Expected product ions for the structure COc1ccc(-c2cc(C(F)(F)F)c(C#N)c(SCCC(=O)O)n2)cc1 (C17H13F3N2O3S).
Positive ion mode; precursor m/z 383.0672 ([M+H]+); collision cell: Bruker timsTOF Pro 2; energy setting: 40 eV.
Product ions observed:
Peak m/z,Rel. Int. [%],Ion
268.0277,4,
277.0597,5,C14H11F2N2S+
296.0230,14,C13H7F3N2OS+
311.0472,100,C14H10F3N2OS+
313.0449,8,
CCS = 184.2
